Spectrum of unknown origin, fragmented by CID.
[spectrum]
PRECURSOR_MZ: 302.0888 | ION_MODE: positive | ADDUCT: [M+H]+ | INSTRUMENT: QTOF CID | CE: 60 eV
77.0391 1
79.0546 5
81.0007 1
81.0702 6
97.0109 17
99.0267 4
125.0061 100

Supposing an [M+H]+ ion, M works out to 302.0888 - 1.0073 = 301.0815 Da.
Taking C13H19NO3S2 from the 41 candidates at 10 ppm (+2.9 ppm error, RDBE 5).
Fragments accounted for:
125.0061 C6H5OS+, loss of C7H15NO2S
99.0267 C5H7S+, loss of C8H13NO3S
97.0109 C5H5S+, loss of C8H15NO3S
81.0702 C6H9+, loss of C7H11NO3S2
79.0546 C6H7+, loss of C7H13NO3S2
Possible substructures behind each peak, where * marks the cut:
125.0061 *C(=O)c1sccc1C
99.0267 *c1sccc1C
97.0109 *c1sccc1C
81.0702 *C1CCCC(*)C1
Formula C13H19NO3S2 - structure Cc1ccsc1C(=O)NC1CCCC(S(C)(=O)=O)C1.
